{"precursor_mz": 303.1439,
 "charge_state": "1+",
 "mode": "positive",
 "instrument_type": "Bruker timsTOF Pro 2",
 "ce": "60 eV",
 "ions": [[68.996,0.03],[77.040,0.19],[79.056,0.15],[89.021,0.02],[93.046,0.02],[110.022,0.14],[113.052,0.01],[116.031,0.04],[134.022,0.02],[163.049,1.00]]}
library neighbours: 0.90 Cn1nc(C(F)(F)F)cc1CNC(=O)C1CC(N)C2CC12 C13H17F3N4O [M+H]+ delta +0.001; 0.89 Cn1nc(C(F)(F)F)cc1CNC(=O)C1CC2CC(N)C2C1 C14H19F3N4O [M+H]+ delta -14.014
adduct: [M+H]+
neutral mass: 302.1354
formula: C13H17F3N4O
groups: amide; primary amine; pyrazole; trifluoromethyl
smiles: Cn1nc(CNC(=O)C2CC(N)C3CC23)cc1C(F)(F)F
